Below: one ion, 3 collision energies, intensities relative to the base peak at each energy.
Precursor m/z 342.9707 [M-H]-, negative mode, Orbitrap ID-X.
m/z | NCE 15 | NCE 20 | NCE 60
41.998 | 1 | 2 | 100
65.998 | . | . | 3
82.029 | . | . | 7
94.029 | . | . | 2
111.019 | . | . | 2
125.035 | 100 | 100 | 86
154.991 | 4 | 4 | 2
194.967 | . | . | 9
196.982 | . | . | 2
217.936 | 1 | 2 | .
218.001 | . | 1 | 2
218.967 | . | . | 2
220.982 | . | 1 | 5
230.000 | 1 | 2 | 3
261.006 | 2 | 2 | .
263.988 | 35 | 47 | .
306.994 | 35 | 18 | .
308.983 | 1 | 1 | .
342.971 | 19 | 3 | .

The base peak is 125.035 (C5H5N2O2-) when the collision energy is low and 41.998 (CNO-) when it is high.
Formula: C13H10Cl2N2O3S
Smiles: O=C(CSCc1cc(=O)[nH]c(=O)[nH]1)c1ccc(Cl)cc1Cl
